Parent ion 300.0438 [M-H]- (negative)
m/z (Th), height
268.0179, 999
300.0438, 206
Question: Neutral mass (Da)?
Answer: 301.0521
Question: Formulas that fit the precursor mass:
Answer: C15H12NO4P (+2.3 ppm), C14H14ClF2NS (+2.4 ppm), C14H11N3O3S (-3.4 ppm), C14H8FN3O4 (+4.0 ppm); 25 CHNOPSFCl formulas within 5 ppm
Question: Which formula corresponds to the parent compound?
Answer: C14H11N3O3S
Question: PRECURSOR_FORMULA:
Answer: C14H10N3O3S-
Question: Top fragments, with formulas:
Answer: 268.0179 C13H6N3O2S-
Question: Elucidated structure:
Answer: COC(=O)Nc1nc2ccc(C(=O)c3cccs3)cc2[nH]1
Question: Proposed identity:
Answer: nocodazole
Question: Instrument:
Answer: Orbitrap ID-X
Question: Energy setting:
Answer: NCE 20%
